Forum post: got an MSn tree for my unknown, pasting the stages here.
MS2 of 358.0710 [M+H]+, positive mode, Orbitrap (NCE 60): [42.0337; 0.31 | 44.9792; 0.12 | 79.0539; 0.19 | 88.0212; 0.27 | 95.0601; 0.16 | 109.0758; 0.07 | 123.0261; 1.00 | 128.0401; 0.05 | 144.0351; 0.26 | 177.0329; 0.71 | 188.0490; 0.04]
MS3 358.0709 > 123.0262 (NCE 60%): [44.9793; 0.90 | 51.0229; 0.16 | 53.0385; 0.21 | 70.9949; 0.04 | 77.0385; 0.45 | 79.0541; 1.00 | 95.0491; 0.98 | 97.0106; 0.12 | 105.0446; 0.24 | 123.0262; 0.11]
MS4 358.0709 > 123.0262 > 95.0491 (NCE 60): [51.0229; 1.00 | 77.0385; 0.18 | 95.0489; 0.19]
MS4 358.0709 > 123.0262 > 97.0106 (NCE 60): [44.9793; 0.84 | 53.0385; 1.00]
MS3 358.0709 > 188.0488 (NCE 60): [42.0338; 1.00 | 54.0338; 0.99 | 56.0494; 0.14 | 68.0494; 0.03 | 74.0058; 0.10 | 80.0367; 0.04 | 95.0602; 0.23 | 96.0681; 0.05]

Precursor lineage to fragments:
C14H20N3O2S3+ -(C7H13N3O2S2)-> C7H7S+ -(C2H2)-> C5H5S+
C14H20N3O2S3+ -(C8H10S2)-> C6H10N3O2S+
1. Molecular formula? C14H19N3O2S3
2. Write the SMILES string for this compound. Cc1nc(S(=O)(=O)N2CCSC(c3cccs3)CC2)cn1C
